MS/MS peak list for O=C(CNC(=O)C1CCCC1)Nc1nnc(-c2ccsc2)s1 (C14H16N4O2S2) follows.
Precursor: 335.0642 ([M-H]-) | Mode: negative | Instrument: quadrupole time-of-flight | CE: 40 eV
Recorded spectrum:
m/e, Height [%], label
72.987, 5, 
98.036, 27, 
126.968, 6, 
130.009, 3, C3H4N3OS-
152.072, 45, C8H10NO2-
181.985, 100, C6H4N3S2-
194.094, 38, 
239.005, 5, C8H7N4OS2-
Collision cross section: 186.7
